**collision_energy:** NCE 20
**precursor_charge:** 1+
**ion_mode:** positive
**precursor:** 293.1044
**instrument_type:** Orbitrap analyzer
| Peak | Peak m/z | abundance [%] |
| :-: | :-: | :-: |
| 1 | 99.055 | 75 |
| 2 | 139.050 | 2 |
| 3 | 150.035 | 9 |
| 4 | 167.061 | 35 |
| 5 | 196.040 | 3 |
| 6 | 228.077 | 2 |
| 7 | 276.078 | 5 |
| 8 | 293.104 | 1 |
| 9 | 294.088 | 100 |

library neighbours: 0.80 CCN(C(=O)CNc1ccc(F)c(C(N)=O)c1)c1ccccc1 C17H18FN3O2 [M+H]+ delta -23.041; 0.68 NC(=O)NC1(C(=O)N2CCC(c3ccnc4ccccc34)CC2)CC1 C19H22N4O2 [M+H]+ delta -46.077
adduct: [M+H]+
formula: C13H13FN4O3
fragments: 276.078 C13H11FN3O3+; 167.061 C8H8FN2O+; 150.035 C8H5FNO+; 99.055 C4H7N2O+
groups: amide; aniline nitrogen; benzene ring; aryl fluoride
smiles: c1(NCC(=O)Nc2cc(C)on2)ccc(F)c(C(N)=O)c1
